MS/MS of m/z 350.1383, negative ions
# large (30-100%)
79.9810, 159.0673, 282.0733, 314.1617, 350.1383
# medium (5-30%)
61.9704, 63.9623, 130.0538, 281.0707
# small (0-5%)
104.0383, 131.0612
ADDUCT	[M+Cl]-
NEUTRAL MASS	315.1695
FORMULA	C16H21N5O2
RDBE	9
GROUPS	methoxy, urea, benzene ring
SMILES	COCCC1(CNC(=O)Nc2cccc(-n3ccnn3)c2)CC1
INSTRUMENT	Orbitrap ID-X
COLLISION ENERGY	NCE 15/20/60 merged
